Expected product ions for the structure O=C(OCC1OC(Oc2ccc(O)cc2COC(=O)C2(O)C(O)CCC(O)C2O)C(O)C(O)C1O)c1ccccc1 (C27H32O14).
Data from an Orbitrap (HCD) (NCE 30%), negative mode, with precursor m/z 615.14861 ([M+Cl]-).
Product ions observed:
intense, > 30 %: 191.05571 [C7H11O6-]; 173.04527 [C7H9O5-]; 139.04002 [C7H7O3-]; 314.04123 | moderate, 5–30 %: 313.03351; 405.11639; 315.04868; 138.03223 [C7H6O3-]
